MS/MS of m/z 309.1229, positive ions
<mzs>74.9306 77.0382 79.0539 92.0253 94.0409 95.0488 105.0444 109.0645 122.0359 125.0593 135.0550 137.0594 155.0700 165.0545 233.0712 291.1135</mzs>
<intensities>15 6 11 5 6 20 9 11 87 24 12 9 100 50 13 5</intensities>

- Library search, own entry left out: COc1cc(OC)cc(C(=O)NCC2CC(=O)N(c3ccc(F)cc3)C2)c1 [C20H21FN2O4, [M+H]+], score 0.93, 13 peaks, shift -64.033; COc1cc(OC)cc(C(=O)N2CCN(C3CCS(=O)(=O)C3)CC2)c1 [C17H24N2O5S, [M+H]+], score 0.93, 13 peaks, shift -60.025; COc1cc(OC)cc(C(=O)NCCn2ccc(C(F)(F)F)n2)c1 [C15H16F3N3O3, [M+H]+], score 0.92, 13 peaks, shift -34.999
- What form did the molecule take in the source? [M+H]+
- Mass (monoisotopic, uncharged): 308.1161
- Formulas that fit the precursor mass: C6H16F4N8S (+0.5 ppm), C10H20N4O5S (+0.6 ppm), C18H16N2O3 (-1.5 ppm), C12H17N6O2P (+1.8 ppm); 22 CHNOPSFCl formulas within 5 ppm
- So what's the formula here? C18H16N2O3
- Which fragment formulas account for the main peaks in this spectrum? 165.0545 C9H9O3+; 125.0593 C7H9O2+; 122.0359 C7H6O2+
- Detected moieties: amide, methoxy, benzene ring, pyridine
- Molecular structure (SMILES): c1(OC)cc(OC)cc(C(=O)Nc2cccc3cccnc23)c1
- Name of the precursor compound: 3,5-dimethoxy-N-(8-quinolinyl)benzamide
- Instrument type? Orbitrap ID-X
- Energy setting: NCE 60
